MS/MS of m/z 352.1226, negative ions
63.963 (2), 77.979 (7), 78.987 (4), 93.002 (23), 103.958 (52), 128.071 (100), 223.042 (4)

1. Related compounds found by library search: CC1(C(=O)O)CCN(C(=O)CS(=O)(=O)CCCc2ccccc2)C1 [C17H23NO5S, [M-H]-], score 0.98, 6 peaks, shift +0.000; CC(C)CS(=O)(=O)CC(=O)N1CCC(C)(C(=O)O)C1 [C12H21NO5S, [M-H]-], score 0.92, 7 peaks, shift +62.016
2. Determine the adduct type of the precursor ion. [M-H]-
3. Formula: C17H23NO5S
4. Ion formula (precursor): C17H22NO5S-
5. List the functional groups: carboxylic acid; amide; sulfone; benzene ring; piperidine
6. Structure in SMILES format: O=C(O)C1CCCN(C(=O)CS(=O)(=O)CCCc2ccccc2)C1
7. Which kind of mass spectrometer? Bruker timsTOF Pro 2
8. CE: 60 eV
9. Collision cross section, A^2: 179.1
